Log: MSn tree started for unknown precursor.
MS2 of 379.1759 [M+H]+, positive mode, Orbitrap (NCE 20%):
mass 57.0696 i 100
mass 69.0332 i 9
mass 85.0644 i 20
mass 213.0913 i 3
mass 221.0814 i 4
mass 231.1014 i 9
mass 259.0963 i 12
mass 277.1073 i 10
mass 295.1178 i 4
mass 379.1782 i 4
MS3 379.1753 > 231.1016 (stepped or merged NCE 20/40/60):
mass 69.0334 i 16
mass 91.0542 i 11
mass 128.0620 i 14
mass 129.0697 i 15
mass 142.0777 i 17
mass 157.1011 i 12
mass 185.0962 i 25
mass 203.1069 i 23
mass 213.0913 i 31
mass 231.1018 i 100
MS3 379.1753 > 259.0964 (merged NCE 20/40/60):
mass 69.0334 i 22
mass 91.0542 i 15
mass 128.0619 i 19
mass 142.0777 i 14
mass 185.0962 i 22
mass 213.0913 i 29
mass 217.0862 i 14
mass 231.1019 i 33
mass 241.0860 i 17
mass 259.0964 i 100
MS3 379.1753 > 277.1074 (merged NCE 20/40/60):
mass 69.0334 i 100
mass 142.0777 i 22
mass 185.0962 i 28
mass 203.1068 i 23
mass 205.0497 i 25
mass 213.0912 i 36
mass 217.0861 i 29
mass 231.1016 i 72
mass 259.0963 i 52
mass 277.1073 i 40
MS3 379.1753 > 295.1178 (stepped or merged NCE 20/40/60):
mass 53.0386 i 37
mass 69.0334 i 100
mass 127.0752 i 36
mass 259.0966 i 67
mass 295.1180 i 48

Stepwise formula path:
C20H27O7+ -(C6H12O4)-> C14H15O3+
C20H27O7+ -(C5H12O3)-> C15H15O4+
C20H27O7+ -(C5H10O2)-> C15H17O5+
C20H27O7+ -(C5H8O)-> C15H19O6+
formula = C20H26O7
np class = Terpenoids; Sesquiterpenoids; Germacrane sesquiterpenoids
smiles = C=C1C(=O)OC2C1CC(=O)C(C)C(O)(C(=O)C=CC)C2OC(=O)C(C)CC
reported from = Ratibida columnifera
